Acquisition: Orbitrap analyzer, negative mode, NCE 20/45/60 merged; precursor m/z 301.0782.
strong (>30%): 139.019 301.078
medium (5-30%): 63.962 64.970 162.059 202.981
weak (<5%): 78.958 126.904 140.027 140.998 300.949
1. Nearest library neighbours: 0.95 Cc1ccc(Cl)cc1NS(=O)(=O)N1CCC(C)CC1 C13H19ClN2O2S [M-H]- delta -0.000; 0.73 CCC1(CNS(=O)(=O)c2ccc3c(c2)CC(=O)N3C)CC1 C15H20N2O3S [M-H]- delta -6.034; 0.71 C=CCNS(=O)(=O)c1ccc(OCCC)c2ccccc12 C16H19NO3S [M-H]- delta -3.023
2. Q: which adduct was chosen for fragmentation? [M-H]-
3. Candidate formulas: C13H19ClN2O2S (-0.3 ppm), C11H21ClFO4P (+1.6 ppm), C9H17F3N4S2 (+2.7 ppm), C9H17F2N2O5P (+3.8 ppm), C12H8F2N8 (+4.9 ppm); 28 CHNOPSFCl formulas within 5 ppm
4. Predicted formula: C13H19ClN2O2S
5. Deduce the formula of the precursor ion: C13H18ClN2O2S-
6. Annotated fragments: 202.981 C7H6ClNO2S-, 162.059 C6H12NO2S-, 64.970 HO2S-, 63.962 O2S-
7. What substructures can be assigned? aniline nitrogen; sulfonamide; benzene ring; aryl chloride
8. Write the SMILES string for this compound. C1CCCCCN1S(=O)(=O)Nc1cc(Cl)ccc1C
